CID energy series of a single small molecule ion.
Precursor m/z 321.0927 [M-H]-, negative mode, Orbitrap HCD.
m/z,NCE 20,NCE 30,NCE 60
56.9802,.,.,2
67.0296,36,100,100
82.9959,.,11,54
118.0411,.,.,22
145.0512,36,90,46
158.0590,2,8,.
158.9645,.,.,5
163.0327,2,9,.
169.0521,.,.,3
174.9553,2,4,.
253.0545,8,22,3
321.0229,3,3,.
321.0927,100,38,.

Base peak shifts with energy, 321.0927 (C16H13N6S-) first, then 67.0296 (C3H3N2-) at the top of the ramp.
Give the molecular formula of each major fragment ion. 253.0545 C13H9N4S-, 145.0512 C7H5N4-, 82.9959 C4H3S-, 67.0296 C3H3N2-. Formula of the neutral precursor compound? C16H14N6S. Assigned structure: c1cnc2ncnc(NCC(c3ccsc3)n3cccn3)c2c1.
